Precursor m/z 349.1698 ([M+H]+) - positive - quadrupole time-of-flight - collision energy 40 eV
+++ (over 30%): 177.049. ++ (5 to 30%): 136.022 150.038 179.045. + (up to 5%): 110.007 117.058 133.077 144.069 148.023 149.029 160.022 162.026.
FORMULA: C17H24N4O2S
GROUPS: tertiary amine; carbamate; piperidine; thiophene; pyrazole
SMILES: CCOC(=O)NC1CCCN(Cc2cn(C)nc2-c2cccs2)C1
